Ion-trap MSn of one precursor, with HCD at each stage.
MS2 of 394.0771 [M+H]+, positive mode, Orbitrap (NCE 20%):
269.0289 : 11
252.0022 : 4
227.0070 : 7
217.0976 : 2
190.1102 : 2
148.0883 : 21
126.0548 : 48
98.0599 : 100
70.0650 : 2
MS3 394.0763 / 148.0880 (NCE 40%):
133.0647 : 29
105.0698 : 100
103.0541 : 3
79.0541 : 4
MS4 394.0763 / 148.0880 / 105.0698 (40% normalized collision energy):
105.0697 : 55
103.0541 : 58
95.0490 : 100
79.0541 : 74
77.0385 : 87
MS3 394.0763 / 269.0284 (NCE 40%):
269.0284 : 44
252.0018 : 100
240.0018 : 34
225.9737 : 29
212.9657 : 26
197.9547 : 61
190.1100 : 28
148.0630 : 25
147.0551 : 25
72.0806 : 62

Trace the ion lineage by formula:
C17H21BrN3O3+, minus C7H9BrN3O2 gives C10H12O+, minus C2H3O gives C8H9+
C17H21BrN3O3+, minus C6H7NO2 gives C11H14BrN2O+
Which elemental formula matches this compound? C17H20BrN3O3. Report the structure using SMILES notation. CC(C)C(Oc1ccc(Br)cc1)c1noc(CN2CCCC2=O)n1.
